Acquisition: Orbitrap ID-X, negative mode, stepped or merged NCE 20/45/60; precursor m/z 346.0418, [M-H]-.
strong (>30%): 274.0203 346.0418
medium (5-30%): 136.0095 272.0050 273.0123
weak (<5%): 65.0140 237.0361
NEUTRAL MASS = 347.0495
PRECURSOR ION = C16H13ClN3O2S-
FRAGMENTS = 274.0203 C13H9ClN3S-, 272.0050 C13H7ClN3S-
NEUTRAL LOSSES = C3H6O2 (C3H6O2 (methyl acetate or propionic acid)) to 272.0050
FORMULA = C16H14ClN3O2S
RDBE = 11
GROUPS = ester, aniline nitrogen, benzene ring, thiophene, pyrimidine, aryl chloride
NAME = ethyl 4-(4-chloroanilino)-5-methylthieno[2,3-d]pyrimidine-6-carboxylate
SMILES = s1c(C(=O)OCC)c(C)c2c(Nc3ccc(Cl)cc3)ncnc12
